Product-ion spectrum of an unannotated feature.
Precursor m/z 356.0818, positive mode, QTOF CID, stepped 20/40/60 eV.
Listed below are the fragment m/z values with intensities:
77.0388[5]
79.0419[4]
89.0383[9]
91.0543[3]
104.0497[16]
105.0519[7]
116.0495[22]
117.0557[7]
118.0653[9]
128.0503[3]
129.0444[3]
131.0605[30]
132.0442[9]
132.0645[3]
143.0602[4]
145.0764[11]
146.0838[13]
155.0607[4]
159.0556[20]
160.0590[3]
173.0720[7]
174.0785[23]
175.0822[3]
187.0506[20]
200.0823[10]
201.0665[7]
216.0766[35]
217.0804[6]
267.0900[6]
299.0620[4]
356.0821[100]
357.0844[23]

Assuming [M+H]+, subtracting the adduct gives 356.0818 - 1.0073 = 355.0745 Da for the neutral.
117 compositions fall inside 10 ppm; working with C16H13N5O3S (+1.7 ppm; RDBE 13).
Major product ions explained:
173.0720 C10H9N2O+, loss of C6H5N3O2S
159.0556 C9H7N2O+, loss of C7H7N3O2S
146.0838 C9H10N2+, loss of C7H4N3O3S
145.0764 C9H9N2+, loss of C7H5N3O3S
131.0605 C8H7N2+, loss of C8H7N3O3S
Structural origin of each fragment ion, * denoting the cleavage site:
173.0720 *c1cc(C2CC2)nc2onc(C)c12
159.0556 *c1cc(C2CC2)nc2onc(*)c12
Final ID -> COc1cc(-c2noc(-c3cc(C4CC4)nc4onc(C)c34)n2)sn1 | C16H13N5O3S
